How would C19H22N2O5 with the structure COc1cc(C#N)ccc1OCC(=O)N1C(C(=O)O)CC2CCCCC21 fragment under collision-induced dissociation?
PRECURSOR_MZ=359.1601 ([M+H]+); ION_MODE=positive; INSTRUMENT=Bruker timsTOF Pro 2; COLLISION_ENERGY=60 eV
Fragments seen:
79.0554|18.8
81.0707|14.7
91.0545|6.6
94.0654|11.1
102.0342|8.7
124.1133|22.9
146.0243|82.1
147.0319|100.0
CCS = 189.0
